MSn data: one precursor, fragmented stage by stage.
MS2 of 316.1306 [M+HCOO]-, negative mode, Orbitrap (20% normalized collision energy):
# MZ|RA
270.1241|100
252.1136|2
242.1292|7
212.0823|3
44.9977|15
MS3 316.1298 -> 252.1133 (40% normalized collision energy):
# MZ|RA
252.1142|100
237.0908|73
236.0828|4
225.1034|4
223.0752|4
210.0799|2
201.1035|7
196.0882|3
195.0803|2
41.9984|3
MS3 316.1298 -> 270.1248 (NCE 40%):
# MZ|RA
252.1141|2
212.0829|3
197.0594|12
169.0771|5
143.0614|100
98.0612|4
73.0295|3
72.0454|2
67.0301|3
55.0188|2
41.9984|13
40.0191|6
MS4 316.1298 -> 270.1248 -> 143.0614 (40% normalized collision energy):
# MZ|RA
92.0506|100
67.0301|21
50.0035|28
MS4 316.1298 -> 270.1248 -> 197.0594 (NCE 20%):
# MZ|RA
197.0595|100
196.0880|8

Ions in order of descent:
C16H18N3O4- -(CH4O3)-> C15H14N3O-
C16H18N3O4- -(CH2O2)-> C15H16N3O2- -(C6H9NO2)-> C9H7N2-
C16H18N3O4- -(CH2O2)-> C15H16N3O2- -(C4H9O)-> C11H7N3O-
{"formula": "C15H17N3O2", "smiles": "CC(NC(=O)C1(O)CC1)c1ccc(-n2ccnc2)cc1"}
